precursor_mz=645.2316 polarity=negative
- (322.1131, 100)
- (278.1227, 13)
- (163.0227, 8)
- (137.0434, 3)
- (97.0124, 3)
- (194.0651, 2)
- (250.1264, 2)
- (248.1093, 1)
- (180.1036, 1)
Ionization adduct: [2M-H]-. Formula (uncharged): C16H21NO4S. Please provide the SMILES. N(CC(=O)O)(C(=O)C1CC1c1sccc1C)C1CCOCC1. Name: 2-{1-[2-(3-methylthiophen-2-yl)cyclopropyl]-N-(oxan-4-yl)formamido}acetic acid. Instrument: Bruker timsTOF Pro 2. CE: stepped 20/40/60 eV. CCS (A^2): 250.6.
